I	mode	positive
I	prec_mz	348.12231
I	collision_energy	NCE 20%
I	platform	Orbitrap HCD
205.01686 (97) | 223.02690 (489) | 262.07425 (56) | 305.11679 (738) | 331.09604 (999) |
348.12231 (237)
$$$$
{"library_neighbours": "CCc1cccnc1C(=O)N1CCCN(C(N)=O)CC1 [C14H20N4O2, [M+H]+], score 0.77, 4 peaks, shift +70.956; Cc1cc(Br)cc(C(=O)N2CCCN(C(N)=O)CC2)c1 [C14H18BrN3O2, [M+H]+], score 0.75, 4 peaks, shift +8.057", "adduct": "[M+H]+", "formula": "C16H18ClN5O2", "rdbe": "10", "groups": "amide; urea; benzene ring; pyrazole; aryl chloride", "smiles": "NC(=O)N1CCCN(C(=O)c2ccn(-c3ccc(Cl)cc3)n2)CC1"}
